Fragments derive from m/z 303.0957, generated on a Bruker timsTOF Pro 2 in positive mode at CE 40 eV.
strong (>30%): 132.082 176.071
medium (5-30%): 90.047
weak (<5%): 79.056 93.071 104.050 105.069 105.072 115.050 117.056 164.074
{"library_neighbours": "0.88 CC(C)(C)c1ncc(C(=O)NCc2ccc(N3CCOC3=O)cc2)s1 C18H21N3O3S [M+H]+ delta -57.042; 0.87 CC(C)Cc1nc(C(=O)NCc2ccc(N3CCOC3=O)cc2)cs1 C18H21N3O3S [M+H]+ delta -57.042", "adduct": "[M+H]+", "candidate_formulas": "C8H19FN4O3S2 (+0.5 ppm), C13H13F3N2O3 (+2.0 ppm), C8H14ClF3N6O (+4.8 ppm); 51 CHNOPSFCl formulas within 10 ppm", "formula": "C13H13F3N2O3", "precursor_ion": "C13H14F3N2O3+", "smiles": "O=C(CC(F)(F)F)NCc1ccc(N2CCOC2=O)cc1", "name": "3,3,3-trifluoro-N-{[4-(2-oxo-1,3-oxazolidin-3-yl)phenyl]methyl}propanamide"}
